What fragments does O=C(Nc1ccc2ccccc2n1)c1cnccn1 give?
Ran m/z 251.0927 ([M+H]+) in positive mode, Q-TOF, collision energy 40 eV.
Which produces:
m/z 128.0502 (I 100) (C9H6N+),
m/z 171.0560 (I 40) (C10H7N2O+),
m/z 79.0300 (I 36) (C4H3N2+),
m/z 81.0455 (I 7) (C4H5N2+),
m/z 101.0392 (I 4),
m/z 146.0605 (I 4),
m/z 107.0246 (I 2) (C5H3N2O+)
Collision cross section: 152.0
